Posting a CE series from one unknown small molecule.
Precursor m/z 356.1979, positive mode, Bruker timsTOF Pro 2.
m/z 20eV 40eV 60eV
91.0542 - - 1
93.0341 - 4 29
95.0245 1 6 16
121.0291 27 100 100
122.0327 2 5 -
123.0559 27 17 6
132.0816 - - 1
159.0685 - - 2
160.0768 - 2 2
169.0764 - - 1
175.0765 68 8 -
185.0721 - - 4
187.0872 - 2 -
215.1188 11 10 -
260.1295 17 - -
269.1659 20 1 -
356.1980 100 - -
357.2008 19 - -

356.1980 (C20H26N3O3+) dominates at low energy and 121.0291 (C7H5O2+) at high energy.
ADDUCT	[M+H]+
FRAGMENTS	260.1295 C15H18NO3+; 175.0765 C11H11O2+; 123.0559 C6H7N2O+; 121.0291 C7H5O2+; 95.0245 C4H3N2O+; 93.0341 C6H5O+
FORMULA	C20H25N3O3
SMILES	CCn1cc(C2CN(C(=O)c3ccc(OCC4CC4)cc3)CCO2)cn1
